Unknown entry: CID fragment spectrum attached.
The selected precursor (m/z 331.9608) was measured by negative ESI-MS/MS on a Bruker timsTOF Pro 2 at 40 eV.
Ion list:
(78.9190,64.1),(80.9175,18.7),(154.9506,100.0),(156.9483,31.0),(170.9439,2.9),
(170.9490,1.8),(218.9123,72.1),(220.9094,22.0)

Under [M-H]-, neutral M equals 331.9608 + 1.0073 = 332.9681 Da.
The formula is C11H12BrNO4S (+3.1 ppm, RDBE 6).
Assign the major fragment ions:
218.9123 C6H4BrO2S-, loss of C5H7NO2
154.9506 C6H4Br-, loss of C5H7NO4S
78.9190 Br-, loss of C11H11NO4S; bromide
Fragments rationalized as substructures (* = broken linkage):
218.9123 *S(=O)(=O)c1ccc(Br)cc1
154.9506 *c1ccc(Br)cc1
Taken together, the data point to c1(Br)ccc(S(=O)(=O)N2CCCC2C(=O)O)cc1 (C11H12BrNO4S).
